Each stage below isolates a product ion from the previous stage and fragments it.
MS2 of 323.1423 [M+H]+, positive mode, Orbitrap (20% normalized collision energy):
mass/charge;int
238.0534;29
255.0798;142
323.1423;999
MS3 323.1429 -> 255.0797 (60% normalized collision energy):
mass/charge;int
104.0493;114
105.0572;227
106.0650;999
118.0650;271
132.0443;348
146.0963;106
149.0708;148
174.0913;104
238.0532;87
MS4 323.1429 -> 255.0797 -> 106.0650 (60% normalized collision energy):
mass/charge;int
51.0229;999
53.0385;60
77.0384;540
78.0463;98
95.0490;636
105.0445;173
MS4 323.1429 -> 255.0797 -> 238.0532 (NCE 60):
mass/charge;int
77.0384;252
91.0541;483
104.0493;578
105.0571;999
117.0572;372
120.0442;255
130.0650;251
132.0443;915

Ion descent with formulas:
C16H23N2O3S+ -(C5H8)-> C11H15N2O3S+ -(C4H7NO3S)-> C7H8N+
C16H23N2O3S+ -(C5H8)-> C11H15N2O3S+ -(H3N)-> C11H12NO3S+
Neutral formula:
C16H22N2O3S
Report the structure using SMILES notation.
O=C(NC1CCCC1)c1ccc(N2CCCCS2(=O)=O)cc1
Known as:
N-cyclopentyl-4-(1,1-dioxido-1,2-thiazinan-2-yl)benzamide
